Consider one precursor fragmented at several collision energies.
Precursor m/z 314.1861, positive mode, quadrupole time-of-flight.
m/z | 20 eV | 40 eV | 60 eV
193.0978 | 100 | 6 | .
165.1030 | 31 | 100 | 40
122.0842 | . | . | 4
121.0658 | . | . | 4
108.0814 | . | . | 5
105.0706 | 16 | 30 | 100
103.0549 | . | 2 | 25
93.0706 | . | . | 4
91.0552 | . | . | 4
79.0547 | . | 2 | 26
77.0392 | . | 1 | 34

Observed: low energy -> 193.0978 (C10H13N2O2+) base peak; high energy -> 105.0706 (C8H9+) base peak.
- How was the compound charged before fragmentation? [M+H]+
- Product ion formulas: 193.0978 C10H13N2O2+, 165.1030 C9H13N2O+, 105.0706 C8H9+, 103.0549 C8H7+, 79.0547 C6H7+, 77.0392 C6H5+
- Elemental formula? C18H23N3O2
- Structure, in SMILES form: Cc1ccc(CNC(=O)Cn2nc(C(C)(C)C)ccc2=O)cc1
- Name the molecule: 2-(3-tert-butyl-6-oxo-1,6-dihydropyridazin-1-yl)-N-[(4-methylphenyl)methyl]acetamide
